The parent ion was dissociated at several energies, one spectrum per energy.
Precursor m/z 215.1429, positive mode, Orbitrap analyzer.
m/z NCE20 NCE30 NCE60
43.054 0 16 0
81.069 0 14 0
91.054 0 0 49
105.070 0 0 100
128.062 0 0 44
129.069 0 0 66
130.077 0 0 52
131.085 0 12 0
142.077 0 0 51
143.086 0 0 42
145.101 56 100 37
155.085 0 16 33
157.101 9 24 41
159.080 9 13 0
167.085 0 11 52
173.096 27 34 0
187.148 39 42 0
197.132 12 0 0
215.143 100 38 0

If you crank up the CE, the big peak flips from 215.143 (C15H19O+) to 105.070 (C8H9+).
{"adduct": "[M+H-2H2O]+", "fragments": "197.132 C15H17+; 187.148 C14H19+; 173.096 C12H13O+; 167.085 C13H11+; 159.080 C11H11O+; 157.101 C12H13+; 155.085 C12H11+; 145.101 C11H13+", "formula": "C15H22O3", "class": "Lipids and lipid-like molecules / Prenol lipids", "np_class": "Terpenoids; Sesquiterpenoids", "name": "Procurcumadiol", "smiles": "CC1=CC(=O)C(=C(C)C)CC2(O)C1CCC2(C)O"}
